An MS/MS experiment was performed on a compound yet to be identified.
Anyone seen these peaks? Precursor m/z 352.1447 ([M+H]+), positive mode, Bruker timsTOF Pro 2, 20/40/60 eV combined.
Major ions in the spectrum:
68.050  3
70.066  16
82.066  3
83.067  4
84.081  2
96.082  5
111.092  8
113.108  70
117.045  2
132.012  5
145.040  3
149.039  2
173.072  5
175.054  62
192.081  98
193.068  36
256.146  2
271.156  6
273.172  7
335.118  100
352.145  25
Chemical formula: C15H21N5O3S. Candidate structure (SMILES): NS(=O)(=O)NC1CCN(CCC(=O)Nc2cccc(C#N)c2)CC1. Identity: N-(3-cyanophenyl)-3-[4-(sulfamoylamino)piperidin-1-yl]propanamide.
